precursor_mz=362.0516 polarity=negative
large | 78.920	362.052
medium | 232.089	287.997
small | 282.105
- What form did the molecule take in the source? [M-H]-
- Top-ranked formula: C16H18BrN3O2
- Which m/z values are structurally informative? 78.920 = bromide
- Can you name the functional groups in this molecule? amide, methoxy, benzene ring, pyrazole, aryl bromide
- Compound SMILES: COc1ccc(Br)cc1CN(C)C(=O)c1cc(C2CC2)[nH]n1
- Instrument: Bruker timsTOF Pro 2
- Collision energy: 20 eV
- CCS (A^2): 181.6
